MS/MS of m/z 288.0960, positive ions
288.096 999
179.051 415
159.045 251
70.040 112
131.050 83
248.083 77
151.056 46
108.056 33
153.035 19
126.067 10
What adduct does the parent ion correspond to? [M+H]+
Which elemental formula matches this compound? C12H12F3N3O2
What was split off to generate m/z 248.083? F2H2
Count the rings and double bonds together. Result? 7
Identify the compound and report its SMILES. FC(F)(F)c1ccccc1OCC(O)Cn1cnnc1
What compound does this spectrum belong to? 1-(4H-1,2,4-triazol-4-yl)-3-[2-(trifluoromethyl)phenoxy]propan-2-ol
Instrument: Bruker timsTOF Pro 2
Which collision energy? 20 eV
CCS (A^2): 155.7
